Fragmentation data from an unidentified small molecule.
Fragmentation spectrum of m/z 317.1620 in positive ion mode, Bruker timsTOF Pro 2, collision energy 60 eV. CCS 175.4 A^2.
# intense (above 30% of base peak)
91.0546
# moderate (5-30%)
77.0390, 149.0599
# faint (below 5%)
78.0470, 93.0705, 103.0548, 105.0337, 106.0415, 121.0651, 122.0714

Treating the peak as [M+H]+ leaves a neutral of 317.1620 - 1.0073 = 316.1547 Da.
Candidate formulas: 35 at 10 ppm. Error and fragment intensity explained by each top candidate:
C13H21FN4O4 +0.1 ppm, 100%
C14H25N2O4P -1.5 ppm, 100%
C9H20N10OS +1.6 ppm, 100%
C16H20N4O3 +3.7 ppm, 100%
C11H21ClN8O +6.4 ppm, 100%
Candidate C16H20N4O3 preferred (+3.7 ppm, RDBE 9); candidates such as C13H21FN4O4 achieve the same coverage only with more heteroatom kinds.
Peak-by-peak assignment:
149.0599 C9H9O2+, loss of C7H12N4O
106.0415 C5H4N3+, loss of C11H17NO3
103.0548 C8H7+, loss of C8H14N4O3
93.0705 C7H9+, loss of C9H12N4O3
91.0546 C7H7+, loss of C9H14N4O3
77.0390 C6H5+, loss of C10H16N4O3; phenyl
Assigned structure COc1cccc(C(=O)NCC2CCOC2c2ncn[nH]2)c1C; molecular formula C16H20N4O3.
